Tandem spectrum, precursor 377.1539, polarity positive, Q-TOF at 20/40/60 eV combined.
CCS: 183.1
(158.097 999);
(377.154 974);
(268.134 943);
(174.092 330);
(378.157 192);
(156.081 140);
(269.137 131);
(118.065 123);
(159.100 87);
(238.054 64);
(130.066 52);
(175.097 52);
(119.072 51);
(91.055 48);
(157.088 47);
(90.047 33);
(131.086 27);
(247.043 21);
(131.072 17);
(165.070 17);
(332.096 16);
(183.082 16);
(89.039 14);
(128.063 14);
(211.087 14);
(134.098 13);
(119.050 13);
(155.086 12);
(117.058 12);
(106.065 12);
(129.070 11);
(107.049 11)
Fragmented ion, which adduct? [M+H]+. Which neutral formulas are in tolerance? C11H26ClFN6O3S (+1.7 ppm), C19H24N2O4S (+2.5 ppm), C14H22F2N6O2S (-7.1 ppm), C18H27F2O2PS (+7.7 ppm); 107 CHNOPSFCl formulas within 10 ppm. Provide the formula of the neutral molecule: C19H24N2O4S. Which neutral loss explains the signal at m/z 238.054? C8H13NO. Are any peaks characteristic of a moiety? 91.055 = benzyl/tropylium. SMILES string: CN(C)Cc1ccc(S(=O)(=O)N2CC(O)C(Oc3ccccc3)C2)cc1.
